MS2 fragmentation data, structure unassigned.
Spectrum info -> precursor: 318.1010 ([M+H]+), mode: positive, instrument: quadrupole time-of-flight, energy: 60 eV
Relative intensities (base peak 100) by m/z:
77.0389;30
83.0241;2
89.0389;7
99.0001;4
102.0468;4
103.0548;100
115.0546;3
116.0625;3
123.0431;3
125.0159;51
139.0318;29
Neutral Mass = 317.0931
Precursor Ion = C16H17ClN3O2+
Formula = C16H16ClN3O2
Rdbe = 10
Name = 5-[2-(3-chlorophenyl)ethyl]-3-(2-propyl-1,3-oxazol-4-yl)-1,2,4-oxadiazole
Smiles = CCCc1nc(-c2noc(CCc3cccc(Cl)c3)n2)co1
